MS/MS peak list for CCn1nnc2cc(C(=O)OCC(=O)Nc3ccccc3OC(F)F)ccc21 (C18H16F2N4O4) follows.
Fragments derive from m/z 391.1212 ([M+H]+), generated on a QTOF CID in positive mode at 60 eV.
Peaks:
```text
80.050 = 4 "C5H6N+"
90.034 = 38 "C6H4N+"
91.055 = 5
104.050 = 3 "C7H6N+"
108.045 = 7 "C6H6NO+"
117.058 = 6
118.029 = 100 "C7H4NO+"
119.048 = 4 "C8H7O+"
120.045 = 6 "C7H6NO+"
132.045 = 4
136.040 = 2 "C7H6NO2+"
146.035 = 12 "C7H4N3O+"
147.080 = 4
164.046 = 95
174.067 = 3
192.077 = 11 "C9H10N3O2+"
```
